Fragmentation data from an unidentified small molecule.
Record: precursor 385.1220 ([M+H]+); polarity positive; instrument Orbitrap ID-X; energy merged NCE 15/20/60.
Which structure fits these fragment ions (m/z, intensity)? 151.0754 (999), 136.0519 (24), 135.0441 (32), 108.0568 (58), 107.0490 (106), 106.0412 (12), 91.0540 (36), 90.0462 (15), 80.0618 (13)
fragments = 151.0754 C9H11O2+, 108.0568 C7H8O+, 107.0490 C7H7O+
diagnostic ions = 107.0490 = hydroxybenzyl, 91.0540 = benzyl/tropylium
formula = C20H20N2O4S
rdbe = 12
smiles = COc1ccc(CNCc2csc(-c3ccc4c(c3)OCO4)n2)cc1OC
